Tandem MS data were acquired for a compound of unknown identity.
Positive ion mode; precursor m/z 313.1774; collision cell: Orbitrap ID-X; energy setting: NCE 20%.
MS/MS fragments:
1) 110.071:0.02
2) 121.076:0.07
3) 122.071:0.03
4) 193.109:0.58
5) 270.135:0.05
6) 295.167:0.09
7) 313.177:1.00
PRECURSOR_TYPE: [M+H]+. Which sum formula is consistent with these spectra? C16H20N6O. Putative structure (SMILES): CNc1nc(C)cc(C(=O)N2CCN(c3ccccn3)CC2)n1.
